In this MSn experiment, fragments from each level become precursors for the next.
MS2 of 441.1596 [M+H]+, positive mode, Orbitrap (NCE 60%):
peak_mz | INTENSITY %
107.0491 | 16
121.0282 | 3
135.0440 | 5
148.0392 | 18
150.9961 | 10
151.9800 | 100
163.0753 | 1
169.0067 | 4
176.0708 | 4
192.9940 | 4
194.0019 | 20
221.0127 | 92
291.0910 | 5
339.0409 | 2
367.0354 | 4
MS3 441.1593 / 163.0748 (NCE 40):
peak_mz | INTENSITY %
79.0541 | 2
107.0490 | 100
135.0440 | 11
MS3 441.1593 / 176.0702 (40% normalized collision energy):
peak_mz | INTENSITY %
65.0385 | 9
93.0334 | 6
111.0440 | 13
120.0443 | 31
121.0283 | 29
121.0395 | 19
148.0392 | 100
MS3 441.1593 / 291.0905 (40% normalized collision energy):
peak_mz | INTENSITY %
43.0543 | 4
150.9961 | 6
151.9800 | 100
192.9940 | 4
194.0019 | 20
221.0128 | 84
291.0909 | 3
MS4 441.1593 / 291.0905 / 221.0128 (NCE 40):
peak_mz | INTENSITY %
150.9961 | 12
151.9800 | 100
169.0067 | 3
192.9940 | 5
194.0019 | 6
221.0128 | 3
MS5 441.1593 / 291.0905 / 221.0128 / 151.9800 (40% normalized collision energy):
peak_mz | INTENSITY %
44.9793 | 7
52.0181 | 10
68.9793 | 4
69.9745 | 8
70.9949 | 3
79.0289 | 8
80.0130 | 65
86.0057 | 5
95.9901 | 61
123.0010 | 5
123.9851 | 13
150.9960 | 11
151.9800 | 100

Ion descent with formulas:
C22H25N4O4S+, minus C12H14N4O2S gives C10H11O2+
C22H25N4O4S+, minus C9H10O2 gives C13H15N4O2S+, minus C5H10 gives C8H5N4O2S+
Formula: C22H24N4O4S
Smiles: CCOc1ccc(C(=O)Cn2nc3n(CCC(C)C)c(=O)c4sccc4n3c2=O)cc1
